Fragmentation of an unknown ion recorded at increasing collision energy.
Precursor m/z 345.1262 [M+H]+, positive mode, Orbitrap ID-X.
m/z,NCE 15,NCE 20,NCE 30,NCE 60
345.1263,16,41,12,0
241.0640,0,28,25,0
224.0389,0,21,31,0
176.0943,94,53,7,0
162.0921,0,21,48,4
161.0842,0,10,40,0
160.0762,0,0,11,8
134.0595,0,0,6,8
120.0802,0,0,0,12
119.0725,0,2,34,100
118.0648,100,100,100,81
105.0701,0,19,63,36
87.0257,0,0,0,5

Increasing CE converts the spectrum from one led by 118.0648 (C8H8N+) to one led by 119.0725 (C8H9N+).
Q: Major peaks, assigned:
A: 241.0640 C10H13N2O3S+; 224.0389 C10H10NO3S+; 162.0921 C10H12NO+; 161.0842 C10H11NO+; 160.0762 C10H10NO+; 120.0802 C8H10N+; 119.0725 C8H9N+; 118.0648 C8H8N+
Q: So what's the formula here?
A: C18H20N2O3S
Q: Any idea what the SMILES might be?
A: CC(=O)N1CCc2cc(S(=O)(=O)NC(C)c3ccccc3)ccc21
